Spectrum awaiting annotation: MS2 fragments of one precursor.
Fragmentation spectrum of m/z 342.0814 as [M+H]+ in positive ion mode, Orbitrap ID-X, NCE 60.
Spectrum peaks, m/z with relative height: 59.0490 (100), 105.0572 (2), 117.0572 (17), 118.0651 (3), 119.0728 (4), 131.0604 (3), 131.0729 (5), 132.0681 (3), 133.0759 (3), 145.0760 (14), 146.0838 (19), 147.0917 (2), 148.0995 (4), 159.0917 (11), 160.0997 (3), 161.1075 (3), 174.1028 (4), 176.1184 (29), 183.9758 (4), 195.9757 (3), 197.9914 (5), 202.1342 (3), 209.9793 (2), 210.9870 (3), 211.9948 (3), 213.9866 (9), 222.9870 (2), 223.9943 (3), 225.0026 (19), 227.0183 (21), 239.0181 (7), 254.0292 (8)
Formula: C14H20BrN3O2
Rdbe: 6
Smiles: COC(C)C(=O)N1CCc2c(Br)cnc(N(C)C)c2C1
